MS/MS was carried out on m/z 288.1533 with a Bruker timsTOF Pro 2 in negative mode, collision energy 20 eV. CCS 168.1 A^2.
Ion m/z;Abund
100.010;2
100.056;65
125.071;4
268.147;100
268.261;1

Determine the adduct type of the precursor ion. [M-H]-. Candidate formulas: C14H25FNO2P (-0.4 ppm), C15H25ClFNO (-1.0 ppm), C13H21F2N3O2 (+1.4 ppm); 12 CHNOPSFCl formulas within 10 ppm. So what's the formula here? C13H21F2N3O2. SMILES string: C1CN(C(C)=O)CCC1NC(=O)N1CCCC1C(F)F.
